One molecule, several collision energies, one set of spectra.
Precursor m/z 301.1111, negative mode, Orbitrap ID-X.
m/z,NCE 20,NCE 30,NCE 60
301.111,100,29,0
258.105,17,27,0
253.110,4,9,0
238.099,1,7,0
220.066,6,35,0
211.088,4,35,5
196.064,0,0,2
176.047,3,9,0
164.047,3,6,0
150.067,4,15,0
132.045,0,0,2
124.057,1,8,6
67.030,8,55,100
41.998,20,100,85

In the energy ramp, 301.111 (C15H14FN4O2-) starts as the base peak and 67.030 (C3H3N2-) ends as it.
1. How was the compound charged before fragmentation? [M-H]-
2. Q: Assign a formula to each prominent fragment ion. 258.105 C14H13FN3O-; 220.066 C11H9FN2O2-; 150.067 C7H8N3O-; 67.030 C3H3N2-; 41.998 CNO-
3. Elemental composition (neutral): C15H15FN4O2
4. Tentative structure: Cc1ccc(F)c(N2C(=O)NC(C)(Cn3cccn3)C2=O)c1
